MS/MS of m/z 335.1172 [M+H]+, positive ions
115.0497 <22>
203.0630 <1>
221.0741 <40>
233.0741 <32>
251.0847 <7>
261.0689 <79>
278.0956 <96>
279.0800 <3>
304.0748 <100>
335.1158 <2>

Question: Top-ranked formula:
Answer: C15H18N4O3S
Question: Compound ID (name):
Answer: N-methyl-N'-[(4-oxo-6,7,8,9-tetrahydro-4H-cyclohepta[4,5]thieno[2,3-d]pyrimidin-3(5H)-yl)acetyl]urea
Question: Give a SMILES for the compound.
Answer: CNC(=O)NC(=O)Cn1cnc2sc3c(c2c1=O)CCCCC3
Question: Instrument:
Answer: Orbitrap ID-X
Question: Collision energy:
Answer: NCE 30%
